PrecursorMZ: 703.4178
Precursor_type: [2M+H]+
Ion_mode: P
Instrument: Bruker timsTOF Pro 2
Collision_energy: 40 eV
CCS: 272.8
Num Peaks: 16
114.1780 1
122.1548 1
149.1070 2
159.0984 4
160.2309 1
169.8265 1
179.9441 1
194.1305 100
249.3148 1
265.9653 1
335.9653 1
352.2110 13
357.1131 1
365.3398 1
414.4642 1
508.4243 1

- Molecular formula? C20H25N5O
- Predicted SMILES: CC(NCC1CCC(=O)N(C)C1c1cnn(C)c1)c1cccc(C#N)c1
